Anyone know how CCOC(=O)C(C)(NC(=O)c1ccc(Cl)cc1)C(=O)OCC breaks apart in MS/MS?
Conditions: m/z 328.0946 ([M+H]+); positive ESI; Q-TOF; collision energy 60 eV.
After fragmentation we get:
74.016 | 3; 75.023 | 11; 111.000 | 100; 138.995 | 36; 139.007 | 6
